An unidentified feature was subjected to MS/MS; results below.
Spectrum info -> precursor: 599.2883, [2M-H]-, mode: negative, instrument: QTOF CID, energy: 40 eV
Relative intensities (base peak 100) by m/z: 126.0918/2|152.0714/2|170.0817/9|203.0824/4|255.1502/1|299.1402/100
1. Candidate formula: C17H20N2O3
2. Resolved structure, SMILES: CC(C(=O)NC(Cc1c[nH]c2ccccc12)C(=O)O)C1CC1
3. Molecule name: 2-(2-cyclopropylpropanamido)-3-(1H-indol-3-yl)propanoic acid
